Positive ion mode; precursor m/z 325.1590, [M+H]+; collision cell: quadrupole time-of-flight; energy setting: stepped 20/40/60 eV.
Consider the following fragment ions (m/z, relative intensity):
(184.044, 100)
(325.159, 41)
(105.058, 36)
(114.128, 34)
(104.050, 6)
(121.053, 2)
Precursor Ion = C16H25N2O3S+
Formula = C16H24N2O3S
Smiles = CC1CCCN(C(=O)CNc2ccc(S(C)(=O)=O)cc2)CC1
